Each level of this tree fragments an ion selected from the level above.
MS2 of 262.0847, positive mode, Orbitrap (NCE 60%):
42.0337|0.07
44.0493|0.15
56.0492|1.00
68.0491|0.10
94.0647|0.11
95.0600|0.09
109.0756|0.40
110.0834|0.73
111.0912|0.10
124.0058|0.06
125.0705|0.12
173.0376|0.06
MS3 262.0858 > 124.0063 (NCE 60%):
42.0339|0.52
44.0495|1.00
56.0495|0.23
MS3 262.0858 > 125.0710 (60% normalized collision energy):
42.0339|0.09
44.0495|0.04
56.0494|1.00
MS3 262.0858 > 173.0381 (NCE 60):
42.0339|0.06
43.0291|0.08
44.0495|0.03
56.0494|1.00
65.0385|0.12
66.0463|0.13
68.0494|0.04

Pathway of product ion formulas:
C9H16N3O4S+ -(C7H10N2O)-> C2H6NO3S+
C9H16N3O4S+ -(C3H7NO2)-> C6H9N2O2S+
Ion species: [M+H]+
Which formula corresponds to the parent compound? C9H15N3O4S
Give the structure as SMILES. Cc1nn(C)c(C)c1S(=O)(=O)N(C)CC(=O)O
